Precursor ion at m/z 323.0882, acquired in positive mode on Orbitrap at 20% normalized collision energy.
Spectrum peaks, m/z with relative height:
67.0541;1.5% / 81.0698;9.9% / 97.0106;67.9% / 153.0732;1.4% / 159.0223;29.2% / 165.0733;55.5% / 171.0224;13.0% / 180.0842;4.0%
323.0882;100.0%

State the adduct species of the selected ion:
[M+H]+
Main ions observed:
171.0224 C6H7N2O2S+, 165.0733 C10H13S+, 159.0223 C5H7N2O2S+, 97.0106 C5H5S+, 81.0698 C6H9+
Molecular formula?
C15H18N2O2S2
Write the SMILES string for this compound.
O=S(=O)(NCC1(c2ccsc2)CCCC1)c1cccnc1
